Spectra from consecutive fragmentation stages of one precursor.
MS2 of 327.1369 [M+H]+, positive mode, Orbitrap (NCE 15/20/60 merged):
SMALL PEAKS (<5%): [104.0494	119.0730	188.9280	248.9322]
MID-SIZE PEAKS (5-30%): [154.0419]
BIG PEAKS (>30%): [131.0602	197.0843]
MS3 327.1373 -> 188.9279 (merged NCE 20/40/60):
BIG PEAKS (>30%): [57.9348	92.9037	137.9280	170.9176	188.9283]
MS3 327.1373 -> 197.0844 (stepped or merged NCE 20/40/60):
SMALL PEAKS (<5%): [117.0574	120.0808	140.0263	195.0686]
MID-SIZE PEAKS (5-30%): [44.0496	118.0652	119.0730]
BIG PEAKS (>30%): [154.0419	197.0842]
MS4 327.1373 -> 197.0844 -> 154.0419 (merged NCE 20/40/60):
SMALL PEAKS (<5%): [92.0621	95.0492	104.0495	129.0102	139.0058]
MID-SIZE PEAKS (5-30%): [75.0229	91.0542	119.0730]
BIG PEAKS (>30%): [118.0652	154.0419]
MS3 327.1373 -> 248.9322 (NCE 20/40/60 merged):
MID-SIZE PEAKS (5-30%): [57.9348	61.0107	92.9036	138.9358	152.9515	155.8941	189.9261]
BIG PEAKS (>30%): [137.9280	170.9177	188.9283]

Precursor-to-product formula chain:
C18H20ClN4+ -(C8H6N2)-> C10H14ClN2+ -(C2H5N)-> C8H9ClN+
Question: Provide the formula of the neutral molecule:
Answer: C18H19ClN4
Question: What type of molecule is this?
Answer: Diazinanes / Piperazines
Question: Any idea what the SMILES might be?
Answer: Clc1ccc(N2CCN(Cc3c[nH]c4ncccc34)CC2)cc1
